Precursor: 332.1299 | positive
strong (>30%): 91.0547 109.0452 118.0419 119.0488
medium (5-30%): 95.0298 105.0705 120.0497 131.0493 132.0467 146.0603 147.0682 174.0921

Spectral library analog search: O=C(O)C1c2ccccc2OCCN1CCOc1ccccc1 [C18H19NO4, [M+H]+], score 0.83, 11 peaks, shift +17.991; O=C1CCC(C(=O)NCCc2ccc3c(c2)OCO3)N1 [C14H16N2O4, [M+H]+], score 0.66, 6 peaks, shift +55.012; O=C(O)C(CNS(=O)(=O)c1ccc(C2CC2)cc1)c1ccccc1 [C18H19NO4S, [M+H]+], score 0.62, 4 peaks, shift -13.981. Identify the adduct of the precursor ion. [M+H]+. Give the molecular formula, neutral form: C18H18FNO4. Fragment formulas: 147.0682 C9H9NO+, 119.0488 C8H7O+, 118.0419 C8H6O+, 109.0452 C7H6F+, 91.0547 C7H7+. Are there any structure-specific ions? 109.0452 = fluorobenzyl, 91.0547 = benzyl/tropylium. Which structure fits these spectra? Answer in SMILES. O=C(O)C1c2ccccc2OCCN1CCOc1ccccc1F. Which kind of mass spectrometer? Bruker timsTOF Pro 2. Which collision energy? 60 eV. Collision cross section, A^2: 173.1.
